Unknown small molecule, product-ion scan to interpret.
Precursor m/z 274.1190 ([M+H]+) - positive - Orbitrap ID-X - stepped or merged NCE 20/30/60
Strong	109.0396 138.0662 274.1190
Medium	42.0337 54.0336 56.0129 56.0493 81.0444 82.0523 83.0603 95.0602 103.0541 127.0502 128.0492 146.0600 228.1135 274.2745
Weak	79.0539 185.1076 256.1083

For [M+H]+ the neutral molecule weighs 274.1190 - 1.0073 = 273.1117.
At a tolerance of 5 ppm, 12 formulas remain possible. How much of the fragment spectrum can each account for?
C14H15N3O3 +1.4 ppm, 100%
C12H17F2N3S +2.2 ppm, 30%
C11H16FN3O4 -2.8 ppm, 96%
C9H16ClN7O +4.5 ppm, 85%
Scoring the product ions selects C14H15N3O3 (mass error +1.4 ppm, RDBE 9).
Explained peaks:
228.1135 C13H14N3O+, loss of formic acid (or H2O + CO) (CH2O2)
138.0662 C6H8N3O+, loss of C8H8O2
109.0396 C5H5N2O+, loss of C9H11NO2
103.0541 C8H7+, loss of C6H9N3O3
83.0603 C4H7N2+, loss of C10H9NO3
Annotated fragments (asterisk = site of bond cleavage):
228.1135 *C(CNC(=O)c1ccnn1C)c1ccccc1
138.0662 *CNC(=O)c1ccnn1C
109.0396 *C(=O)c1ccnn1C
103.0541 *CC(*)c1ccccc1
Conclusion: 3-[(1-methyl-1H-pyrazol-5-yl)formamido]-2-phenylpropanoic acid, C14H15N3O3, Cn1nccc1C(=O)NCC(C(=O)O)c1ccccc1.
